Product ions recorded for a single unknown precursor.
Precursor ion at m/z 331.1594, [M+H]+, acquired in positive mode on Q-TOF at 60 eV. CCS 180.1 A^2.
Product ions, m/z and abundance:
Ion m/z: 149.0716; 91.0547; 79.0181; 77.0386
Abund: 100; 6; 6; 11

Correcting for [M+H]+, the parent compound comes out at 331.1594 - 1.0073 = 330.1521 Da.
45 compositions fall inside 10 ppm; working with C17H22N4OS (+2.1 ppm; RDBE 9).
Interpretation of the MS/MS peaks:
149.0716 C8H9N2O+, loss of C9H14N2S
79.0181 C5H3O+, loss of C12H20N4S
Result: 4-(5-methyl-1,3-thiazol-2-yl)-1-{4H,5H,6H,7H-pyrazolo[1,5-a]pyridine-2-carbonyl}piperidine | C17H22N4OS | Cc1cnc(C2CCN(C(=O)c3cc4n(n3)CCCC4)CC2)s1
